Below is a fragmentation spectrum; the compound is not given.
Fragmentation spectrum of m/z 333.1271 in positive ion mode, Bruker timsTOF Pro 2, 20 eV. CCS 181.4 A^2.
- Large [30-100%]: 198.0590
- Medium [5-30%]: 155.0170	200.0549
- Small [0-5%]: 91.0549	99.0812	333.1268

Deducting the [M+H]+ adduct from the precursor gives 333.1271 - 1.0073 = 332.1198 Da.
formula_candidates=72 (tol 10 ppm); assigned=C17H20N2O3S; error=+1.1 ppm; rdbe=9
Identify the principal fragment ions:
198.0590 C9H12NO2S+, loss of C8H9NO
155.0170 C7H7O2S+, loss of C10H14N2O
91.0549 C7H7+, loss of C10H14N2O3S
Substructures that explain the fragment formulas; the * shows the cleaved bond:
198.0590 *CN(C)S(=O)(=O)c1cccc(C)c1
155.0170 *S(=O)(=O)c1cccc(C)c1
The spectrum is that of 2-(N-methyl-3-methylbenzenesulfonamido)-N-(4-methylphenyl)acetamide, C17H20N2O3S, SMILES Cc1ccc(NC(=O)CN(C)S(=O)(=O)c2cccc(C)c2)cc1.
Isomeric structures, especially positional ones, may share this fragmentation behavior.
